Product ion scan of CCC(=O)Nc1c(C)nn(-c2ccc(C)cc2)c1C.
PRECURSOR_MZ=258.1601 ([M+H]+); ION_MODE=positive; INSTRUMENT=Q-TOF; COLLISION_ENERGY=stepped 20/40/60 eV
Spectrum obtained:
258.1612   100 / 240.1495   7 / 202.1344   10 / 185.1079   12 / 170.0842   6 / 169.0769   7 / 158.0966   2 / 146.0836   3 / 145.0770   3 / 144.0813   5 / 143.0734   3 / 132.0815   8 / 95.0610   11 / 91.0550   7
